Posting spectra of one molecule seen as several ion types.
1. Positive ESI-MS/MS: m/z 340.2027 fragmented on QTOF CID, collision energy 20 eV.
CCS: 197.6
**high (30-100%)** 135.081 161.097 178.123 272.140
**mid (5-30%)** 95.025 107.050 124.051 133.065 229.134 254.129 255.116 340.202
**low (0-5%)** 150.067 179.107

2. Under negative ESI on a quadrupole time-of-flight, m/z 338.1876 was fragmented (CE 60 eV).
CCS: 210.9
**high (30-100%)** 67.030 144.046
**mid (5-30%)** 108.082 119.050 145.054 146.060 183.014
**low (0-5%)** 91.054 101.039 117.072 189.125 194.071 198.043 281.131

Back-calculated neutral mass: 339.1954 from 340.2027 as [M+H]+; 339.1949 from 338.1876 as [M-H]-.
{"formula": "C20H25N3O2", "fragments": "from the [M+H]+ precursor, 272.140 C15H18N3O2+, 178.123 C11H16NO+, 161.097 C11H13O+, 135.081 C9H11O+, 95.025 C4H3N2O+", "smiles": "CCOc1ccc(C2CC2NC(=O)c2ccnn2C2CCCC2)cc1"}
